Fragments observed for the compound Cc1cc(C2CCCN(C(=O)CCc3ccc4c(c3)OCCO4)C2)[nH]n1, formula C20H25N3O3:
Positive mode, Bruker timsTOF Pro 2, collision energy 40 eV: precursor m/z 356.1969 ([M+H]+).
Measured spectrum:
70.065,4
95.061,2
97.076,18
137.108,10
149.060,32
149.108,6
164.119,5
166.135,100
